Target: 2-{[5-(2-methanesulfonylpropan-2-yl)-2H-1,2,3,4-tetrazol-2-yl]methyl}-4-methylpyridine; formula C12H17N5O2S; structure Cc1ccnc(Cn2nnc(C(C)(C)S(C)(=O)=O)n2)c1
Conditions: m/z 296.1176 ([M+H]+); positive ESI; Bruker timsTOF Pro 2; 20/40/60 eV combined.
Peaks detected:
{79.055: 3 | 92.050: 12 "C6H6N+" | 94.066: 3 "C6H8N+" | 106.066: 9 "C7H8N+" | 107.074: 81 "C7H9N+" | 121.077: 11 | 144.081: 4 | 145.089: 3 | 147.091: 3 | 160.113: 3 | 161.109: 3 | 173.108: 2 | 174.105: 3 | 188.119: 3 | 189.127: 100 | 268.112: 12}
CCS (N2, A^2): 162.6
